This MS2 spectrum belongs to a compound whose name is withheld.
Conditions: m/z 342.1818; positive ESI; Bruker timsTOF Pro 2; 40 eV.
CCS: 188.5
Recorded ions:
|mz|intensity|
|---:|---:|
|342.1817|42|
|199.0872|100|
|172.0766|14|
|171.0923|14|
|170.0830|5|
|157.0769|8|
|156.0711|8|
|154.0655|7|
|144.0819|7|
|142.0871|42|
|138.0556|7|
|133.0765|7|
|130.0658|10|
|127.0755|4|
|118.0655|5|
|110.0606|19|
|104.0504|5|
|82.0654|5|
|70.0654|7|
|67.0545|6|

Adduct [M+H]+ -> M = 342.1818 - 1.0073 = 341.1745 Da
Only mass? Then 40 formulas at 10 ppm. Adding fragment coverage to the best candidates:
C10H25FN7O3P +1.4 ppm, 85%
C19H23N3O3 +1.7 ppm, 97%
C9H21F2N9O3 +2.9 ppm, 88%
C17H20FN7 -5.6 ppm, 69%
C15H19N9O +9.6 ppm, 78%
Fragment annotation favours C19H23N3O3, with a +1.7 ppm error and RDBE of 10.
Breaking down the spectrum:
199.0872 C12H11N2O+, loss of C7H13NO2
171.0923 C11H11N2+, loss of C8H13NO3
157.0769 C10H9N2+, loss of C9H15NO3
142.0871 C7H12NO2+, loss of C12H12N2O
110.0606 C6H8NO+, loss of C13H16N2O2
So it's COC(=O)C1CCN(C(=O)c2c(C)nn(-c3ccccc3)c2C)CC1, which fits C19H23N3O3.
